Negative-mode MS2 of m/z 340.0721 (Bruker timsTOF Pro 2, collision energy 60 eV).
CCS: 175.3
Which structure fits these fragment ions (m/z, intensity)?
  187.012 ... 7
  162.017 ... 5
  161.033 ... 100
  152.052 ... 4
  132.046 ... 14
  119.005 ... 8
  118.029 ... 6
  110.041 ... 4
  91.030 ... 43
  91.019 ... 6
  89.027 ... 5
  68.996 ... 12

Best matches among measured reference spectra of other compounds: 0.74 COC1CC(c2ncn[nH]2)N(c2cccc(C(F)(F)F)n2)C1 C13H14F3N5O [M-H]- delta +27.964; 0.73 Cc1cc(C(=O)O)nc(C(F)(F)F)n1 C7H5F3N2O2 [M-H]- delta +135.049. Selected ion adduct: [M-H]-. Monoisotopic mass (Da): 341.0787. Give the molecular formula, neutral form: C15H11F4N3O2. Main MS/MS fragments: 161.033 C6H4F3N2-, 132.046 C8H6NO-, 110.041 C6H5FN-, 91.030 C5H3N2-, 89.027 C6H3N-, 68.996 CF3-. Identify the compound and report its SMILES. n1c(NC(=O)c2ccc(F)c(NC(C)=O)c2)cccc1C(F)(F)F.
